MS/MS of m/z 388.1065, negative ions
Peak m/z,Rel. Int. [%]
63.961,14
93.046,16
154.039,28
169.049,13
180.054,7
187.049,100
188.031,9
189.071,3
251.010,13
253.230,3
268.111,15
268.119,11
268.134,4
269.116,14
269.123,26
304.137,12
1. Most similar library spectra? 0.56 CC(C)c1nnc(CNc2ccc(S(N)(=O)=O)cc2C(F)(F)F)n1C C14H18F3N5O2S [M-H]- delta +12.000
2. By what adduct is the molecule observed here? [M-H]-
3. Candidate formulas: C15H18F3N5O2S (+1.1 ppm), C20H16ClN7 (-4.6 ppm), C12H23NO13 (-8.1 ppm), C15H26Cl2FNO5 (-8.8 ppm); 136 CHNOPSFCl formulas within 10 ppm
4. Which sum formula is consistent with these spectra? C15H18F3N5O2S
5. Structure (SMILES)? NS(=O)(=O)c1ccc(NCc2nnc3n2CCCCC3)c(C(F)(F)F)c1
6. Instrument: Bruker timsTOF Pro 2
7. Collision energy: 60 eV
8. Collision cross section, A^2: 202.4
